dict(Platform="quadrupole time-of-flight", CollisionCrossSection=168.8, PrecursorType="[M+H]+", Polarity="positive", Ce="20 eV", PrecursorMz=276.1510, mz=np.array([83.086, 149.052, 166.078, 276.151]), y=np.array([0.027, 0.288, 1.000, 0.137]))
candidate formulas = C7H20ClF2N7 (+0.2 ppm), C15H18FN3O (+1.2 ppm), C12H19F2N3O2 (-2.9 ppm); 12 CHNOPSFCl formulas within 10 ppm
formula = C15H18FN3O
fragments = 166.078 C8H9FN3+, 149.052 C8H6FN2+
smiles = O=C(CCCC1CC1)NCc1nc2c(F)cccc2[nH]1
